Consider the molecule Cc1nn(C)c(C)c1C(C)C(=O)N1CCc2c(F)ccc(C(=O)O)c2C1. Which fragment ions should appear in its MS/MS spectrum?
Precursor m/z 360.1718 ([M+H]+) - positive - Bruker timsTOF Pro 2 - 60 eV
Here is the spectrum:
strong (>30%): 137.1078 [C8H13N2+]
medium (5-30%): 81.0582 [C5H7N+] 82.0660 [C5H8N+] 96.0816 [C6H10N+] 109.0766 [C6H9N2+] 122.0843 [C7H10N2+] 123.0921 [C7H11N2+]
weak (<5%): 80.0503 94.0658 95.0612 111.0923 [C6H11N2+] 121.0768 178.0670 [C10H9FNO+]
